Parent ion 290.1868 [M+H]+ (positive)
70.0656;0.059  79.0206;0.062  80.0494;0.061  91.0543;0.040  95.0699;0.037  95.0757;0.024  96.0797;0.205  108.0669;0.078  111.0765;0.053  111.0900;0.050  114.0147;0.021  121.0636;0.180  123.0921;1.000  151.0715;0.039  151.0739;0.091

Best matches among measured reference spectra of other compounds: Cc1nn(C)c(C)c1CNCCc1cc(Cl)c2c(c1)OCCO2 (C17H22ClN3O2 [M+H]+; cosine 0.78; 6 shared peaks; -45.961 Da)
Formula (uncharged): C16H23N3O2
What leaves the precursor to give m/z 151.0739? C7H13N3
Substructure-indicative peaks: 91.0543 = benzyl/tropylium
Can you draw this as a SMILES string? c1(C)c(CNCc2cc(OC)ccc2OC)c(C)nn1C
Instrument: Bruker timsTOF Pro 2
CE: 40 eV
Collision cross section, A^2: 162.7
